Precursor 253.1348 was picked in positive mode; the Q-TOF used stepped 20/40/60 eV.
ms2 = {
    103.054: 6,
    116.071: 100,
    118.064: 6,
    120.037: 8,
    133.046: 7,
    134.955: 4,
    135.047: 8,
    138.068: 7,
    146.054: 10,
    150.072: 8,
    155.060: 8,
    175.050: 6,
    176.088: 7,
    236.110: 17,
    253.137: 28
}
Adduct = [M+H]+
Candidate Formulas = C13H17FN2O2 (+0.5 ppm), C8H18ClFN6 (+3.9 ppm), C16H16N2O (+5.0 ppm); 12 CHNOPSFCl formulas within 10 ppm
Formula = C13H17FN2O2
Name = 1-[2-(3-fluorophenyl)piperazin-1-yl]-2-methoxyethan-1-one
Smiles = c1(F)cccc(C2CNCCN2C(=O)COC)c1
